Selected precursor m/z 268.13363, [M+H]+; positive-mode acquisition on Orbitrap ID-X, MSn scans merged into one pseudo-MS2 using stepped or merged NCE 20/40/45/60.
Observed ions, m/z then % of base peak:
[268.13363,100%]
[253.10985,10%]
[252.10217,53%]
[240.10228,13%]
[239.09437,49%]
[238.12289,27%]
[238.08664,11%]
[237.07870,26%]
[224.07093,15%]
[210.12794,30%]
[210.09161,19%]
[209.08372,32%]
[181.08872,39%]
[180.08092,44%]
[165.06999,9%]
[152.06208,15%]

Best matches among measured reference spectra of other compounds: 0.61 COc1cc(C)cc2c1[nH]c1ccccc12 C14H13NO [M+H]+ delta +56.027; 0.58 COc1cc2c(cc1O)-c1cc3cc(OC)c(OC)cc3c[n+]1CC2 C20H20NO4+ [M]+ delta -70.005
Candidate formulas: C17H17NO2 (+1.6 ppm), C11H23Cl2N3 (-2.1 ppm), C14H18FNO3 (-2.7 ppm), C7H15F2N7O2 (+3.1 ppm); 10 CHNOPSFCl formulas within 5 ppm
What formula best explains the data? C17H17NO2
Annotated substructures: aniline nitrogen, benzene ring
What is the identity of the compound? HLY78
Structure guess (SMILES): CCc1cccc2c1N(C)Cc1cc3c(cc1-2)OCO3
